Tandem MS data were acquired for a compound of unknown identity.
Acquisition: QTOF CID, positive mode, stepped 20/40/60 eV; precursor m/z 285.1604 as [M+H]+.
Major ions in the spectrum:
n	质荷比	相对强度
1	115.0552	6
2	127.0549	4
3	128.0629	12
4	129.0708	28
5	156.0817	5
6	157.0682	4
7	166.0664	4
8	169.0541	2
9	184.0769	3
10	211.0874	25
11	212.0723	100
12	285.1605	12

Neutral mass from [M+H]+: 285.1604 - 1.0073 = 284.1531 Da.
At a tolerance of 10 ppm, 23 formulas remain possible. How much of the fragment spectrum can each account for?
C8H22FN6O2P +1.9 ppm, 80%
C17H20N2O2 +2.3 ppm, 98%
C7H18F2N8O2 +3.7 ppm, 92%
C17H20N2O2 explains the most fragment signal, so it is taken as the formula (+2.3 ppm, 9 rings plus double bonds).
Key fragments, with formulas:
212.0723 C13H10NO2+, loss of C4H11N
211.0874 C13H11N2O+, loss of C4H10O
184.0769 C12H10NO+, loss of C5H11NO
166.0664 C12H8N+, loss of C5H13NO2
156.0817 C11H10N+, loss of C6H11NO2
Portions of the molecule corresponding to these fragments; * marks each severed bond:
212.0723 *C(=O)c1cc(-c2ccccc2)c(C)[nH]c1=O
184.0769 *c1cc(-c2ccccc2)c(C)[nH]c1=O
Assigned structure CCC(C)NC(=O)c1cc(-c2ccccc2)c(C)[nH]c1=O; molecular formula C17H20N2O2.
